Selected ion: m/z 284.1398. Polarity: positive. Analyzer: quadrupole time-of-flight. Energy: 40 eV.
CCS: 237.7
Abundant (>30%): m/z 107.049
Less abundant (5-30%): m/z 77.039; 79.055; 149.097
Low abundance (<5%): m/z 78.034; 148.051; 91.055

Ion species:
[M+H]+
Monoisotopic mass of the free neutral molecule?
283.1321
Top-ranked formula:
C16H17N3O2
State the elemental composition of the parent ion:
C16H18N3O2+
Key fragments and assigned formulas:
107.049 C7H7O+; 79.055 C6H7+; 77.039 C6H5+
Structurally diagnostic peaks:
77.039 = phenyl
Structure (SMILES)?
c1ccc2nn(Cc3cccc(OC(C)C)c3)c(=O)n2c1
